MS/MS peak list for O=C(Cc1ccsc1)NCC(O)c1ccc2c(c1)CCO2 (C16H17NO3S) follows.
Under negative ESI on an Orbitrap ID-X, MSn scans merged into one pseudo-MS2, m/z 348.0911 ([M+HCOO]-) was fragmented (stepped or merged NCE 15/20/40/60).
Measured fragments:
MAJOR (over 30%): [44.9976]
MODERATE (5 to 30%): [41.9983 182.0282 302.0857]
MINOR (up to 5%): [204.0667]
